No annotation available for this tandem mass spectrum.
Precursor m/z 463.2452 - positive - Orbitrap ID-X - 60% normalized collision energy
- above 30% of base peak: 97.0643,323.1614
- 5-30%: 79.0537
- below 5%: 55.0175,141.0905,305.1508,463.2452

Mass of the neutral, [M+H]+ basis: 463.2452 - 1.0073 = 462.2379 Da
Elemental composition C25H30N6O3 (0.0 ppm, RDBE 14), picked from 82 formulas within 5 ppm.
Assign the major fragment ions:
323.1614 C17H19N6O+, loss of C8H12O2
141.0905 C8H13O2+, loss of C17H18N6O
97.0643 C6H9O+, loss of C19H22N6O2
79.0537 C6H7+, loss of C19H24N6O3
Which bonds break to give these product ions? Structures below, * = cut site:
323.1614 *n1ncc2c(N3CC4CCC(C3)O4)nc(-c3ccc(N)cc3)nc21
141.0905 *C1CCC2(CC1)OCCO2
97.0643 *CC1CCC(C*)O1
79.0537 *c1ccc(*)cc1
Candidate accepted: O1C2CCC1CN(c1nc(-c3ccc(N)cc3)nc3c1cnn3C1CCC3(CC1)OCCO3)C2, C25H30N6O3.
